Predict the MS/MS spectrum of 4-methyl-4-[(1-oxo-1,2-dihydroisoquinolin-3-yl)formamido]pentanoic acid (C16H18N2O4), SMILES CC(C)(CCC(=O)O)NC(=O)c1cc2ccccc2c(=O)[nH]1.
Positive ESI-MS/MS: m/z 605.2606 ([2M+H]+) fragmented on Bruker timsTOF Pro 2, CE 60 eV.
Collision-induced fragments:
> 30 %: 172.040 [C10H6NO2+]	189.067 [C10H9N2O2+]
5–30 %: 97.065 [C6H9O+]	115.076 [C6H11O2+]	144.045 [C9H6NO+]
≤ 5 %: 69.070 [C5H9+]	267.114 [C16H15N2O2+]
Ion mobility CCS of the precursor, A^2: 245.9
